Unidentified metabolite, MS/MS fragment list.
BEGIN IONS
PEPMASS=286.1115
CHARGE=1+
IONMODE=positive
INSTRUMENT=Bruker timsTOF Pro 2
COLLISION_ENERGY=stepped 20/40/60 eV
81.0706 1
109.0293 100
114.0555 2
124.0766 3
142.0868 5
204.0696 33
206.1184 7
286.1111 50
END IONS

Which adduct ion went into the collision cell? [M+H]+. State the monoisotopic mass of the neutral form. 285.1035. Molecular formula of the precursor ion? C13H20NO4S+. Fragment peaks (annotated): 206.1184 C12H16NO2+; 204.0696 C8H14NO3S+; 109.0293 C6H5O2+. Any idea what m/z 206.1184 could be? C12H16NO2+. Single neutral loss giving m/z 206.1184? CH4O2S. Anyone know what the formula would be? C13H19NO4S. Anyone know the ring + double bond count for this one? 5. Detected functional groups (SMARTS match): amide, furan. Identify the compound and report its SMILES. o1c(C)ccc1C(=O)N1CCCC(S(C)(=O)=O)CC1.
